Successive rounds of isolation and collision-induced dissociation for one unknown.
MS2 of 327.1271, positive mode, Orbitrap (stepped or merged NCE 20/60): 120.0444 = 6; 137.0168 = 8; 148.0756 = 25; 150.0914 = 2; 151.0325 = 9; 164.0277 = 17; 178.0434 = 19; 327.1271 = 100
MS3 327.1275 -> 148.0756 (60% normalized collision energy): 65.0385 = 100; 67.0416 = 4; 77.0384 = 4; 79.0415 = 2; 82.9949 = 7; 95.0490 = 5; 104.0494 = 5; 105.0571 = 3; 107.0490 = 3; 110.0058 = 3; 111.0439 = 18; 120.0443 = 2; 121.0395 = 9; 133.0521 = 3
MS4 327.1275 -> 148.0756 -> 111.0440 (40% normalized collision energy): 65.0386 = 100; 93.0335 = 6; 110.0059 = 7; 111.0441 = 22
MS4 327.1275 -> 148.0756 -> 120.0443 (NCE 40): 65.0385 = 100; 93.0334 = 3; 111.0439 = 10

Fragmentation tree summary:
C17H19N4OS+ -(C8H9N3S)-> C9H10NO+ -(C2H4)-> C7H6NO+
1. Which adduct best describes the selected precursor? [M+H]+
2. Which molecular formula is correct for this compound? C17H18N4OS
3. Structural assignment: COc1cccc(N2CCN(c3nc4cnccc4s3)CC2)c1
